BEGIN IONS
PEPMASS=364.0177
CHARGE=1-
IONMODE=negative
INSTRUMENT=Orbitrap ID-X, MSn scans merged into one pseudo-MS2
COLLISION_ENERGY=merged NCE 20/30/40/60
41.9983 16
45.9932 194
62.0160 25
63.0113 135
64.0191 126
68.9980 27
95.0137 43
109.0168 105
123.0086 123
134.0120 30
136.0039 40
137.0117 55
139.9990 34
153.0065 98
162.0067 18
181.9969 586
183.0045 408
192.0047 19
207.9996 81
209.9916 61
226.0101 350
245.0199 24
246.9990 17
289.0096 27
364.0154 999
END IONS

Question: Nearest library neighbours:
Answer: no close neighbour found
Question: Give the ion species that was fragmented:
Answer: [M-H]-
Question: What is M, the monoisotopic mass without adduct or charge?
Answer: 365.0244
Question: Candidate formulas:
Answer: C18H5F2N3O4 (+0.5 ppm), C11H10F6NO4P (-0.5 ppm), C12H7N5O9 (+1.6 ppm), C15H6F3N3O5 (-2.7 ppm), C11H18Cl2FNO5S (-4.7 ppm); 70 CHNOPSFCl formulas within 5 ppm
Question: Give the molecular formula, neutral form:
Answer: C12H7N5O9
Question: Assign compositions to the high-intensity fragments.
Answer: 226.0101 C7H4N3O6-, 183.0045 C6H3N2O5-, 181.9969 C6H2N2O5-, 123.0086 C6H3O3-, 109.0168 C5H3NO2-, 64.0191 C4H2N-, 63.0113 C4HN-, 45.9932 NO2-
Question: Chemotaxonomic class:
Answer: Benzenoids > Phenols > Nitrophenols
Question: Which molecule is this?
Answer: Nifursol
Question: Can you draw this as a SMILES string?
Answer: [N+](=O)([O-])c1cc(C(=O)NN=Cc2ccc([N+](=O)[O-])o2)c(O)c([N+](=O)[O-])c1
